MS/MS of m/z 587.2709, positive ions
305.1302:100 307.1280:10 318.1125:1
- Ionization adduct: [2M+Na]+
- what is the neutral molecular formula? C14H22N2O2S
- Compute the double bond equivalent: 5
- Which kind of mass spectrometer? Bruker timsTOF Pro 2
- Which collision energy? 20/40/60 eV combined
- Collision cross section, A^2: 231.8
